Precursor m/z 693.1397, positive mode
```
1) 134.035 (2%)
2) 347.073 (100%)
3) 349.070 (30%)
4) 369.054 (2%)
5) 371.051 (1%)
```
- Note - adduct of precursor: [2M+H]+
- Neutral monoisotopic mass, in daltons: 346.0655
- Candidate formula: C16H15ClN4OS
- What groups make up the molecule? amide, nitrile, thioether, benzene ring, pyrazole, aryl chloride
- Report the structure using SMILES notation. CC1CSc2ccc(Cl)cc2N(C(=O)c2cnn(C)c2C#N)C1
- Which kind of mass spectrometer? Bruker timsTOF Pro 2
- Energy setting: 20 eV
- Collision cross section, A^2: 249.9
